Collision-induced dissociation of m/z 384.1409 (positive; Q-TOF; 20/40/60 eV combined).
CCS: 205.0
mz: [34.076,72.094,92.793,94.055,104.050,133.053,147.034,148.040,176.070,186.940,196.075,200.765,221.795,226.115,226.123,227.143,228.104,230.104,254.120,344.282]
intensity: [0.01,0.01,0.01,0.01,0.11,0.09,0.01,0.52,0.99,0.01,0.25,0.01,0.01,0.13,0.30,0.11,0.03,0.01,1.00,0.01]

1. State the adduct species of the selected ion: [M+H]+
2. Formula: C22H19F2NO3
3. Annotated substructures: amide; benzene ring; aryl fluoride
4. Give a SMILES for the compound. CCOc1ccccc1NC(=O)C(Oc1ccc(F)cc1F)c1ccccc1
5. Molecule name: 2-(2,4-difluorophenoxy)-N-(2-ethoxyphenyl)-2-phenylacetamide
